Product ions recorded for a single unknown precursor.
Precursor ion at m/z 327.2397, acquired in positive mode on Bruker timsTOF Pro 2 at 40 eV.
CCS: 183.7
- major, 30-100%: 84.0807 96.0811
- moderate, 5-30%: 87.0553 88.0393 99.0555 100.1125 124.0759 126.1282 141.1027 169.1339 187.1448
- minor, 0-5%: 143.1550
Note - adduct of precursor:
[M+H]+
Neutral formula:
C16H30N4O3
Enter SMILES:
CC1CCCCN1CCNC(=O)N1CCC(OCC(N)=O)CC1
